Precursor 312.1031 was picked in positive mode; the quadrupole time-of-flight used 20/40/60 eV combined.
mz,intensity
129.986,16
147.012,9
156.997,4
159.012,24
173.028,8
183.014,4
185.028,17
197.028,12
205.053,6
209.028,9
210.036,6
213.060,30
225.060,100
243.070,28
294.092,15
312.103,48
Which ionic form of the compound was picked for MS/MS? [M+H]+. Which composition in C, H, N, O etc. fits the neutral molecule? C13H15ClFN5O. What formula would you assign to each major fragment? 243.070 C11H13ClFN2O+, 225.060 C11H11ClFN2+, 213.060 C10H11ClFN2+, 185.028 C8H7ClFN2+, 159.012 C6H5ClFN2+. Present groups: alcohol, pyridine, piperidine, aryl fluoride, aryl chloride. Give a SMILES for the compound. OC1(Cn2ccnn2)CCCN(c2ncc(Cl)cc2F)C1.
